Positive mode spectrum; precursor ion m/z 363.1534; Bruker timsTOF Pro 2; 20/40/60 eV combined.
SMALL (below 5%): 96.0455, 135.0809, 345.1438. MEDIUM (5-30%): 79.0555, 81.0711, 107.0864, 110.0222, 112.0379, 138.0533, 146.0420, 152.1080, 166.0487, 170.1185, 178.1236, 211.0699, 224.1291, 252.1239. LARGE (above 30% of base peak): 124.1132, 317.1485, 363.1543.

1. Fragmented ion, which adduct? [M+H]+
2. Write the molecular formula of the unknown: C16H21F3N2O4
3. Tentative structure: O=C(O)C1CC2CCCCC2N1C(=O)C1CC(=O)N(CC(F)(F)F)C1
